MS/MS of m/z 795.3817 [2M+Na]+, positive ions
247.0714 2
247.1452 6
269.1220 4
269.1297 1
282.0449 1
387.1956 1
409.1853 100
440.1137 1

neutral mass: 386.1954
formula: C20H26N4O4
groups: amide, methoxy, pyridine
smiles: C1CCCCCC1(NC(=O)c1cc(OC)ccn1)c1noc(C2CCCO2)n1
instrument: Bruker timsTOF Pro 2
collision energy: stepped 20/40/60 eV
ccs: 259.8
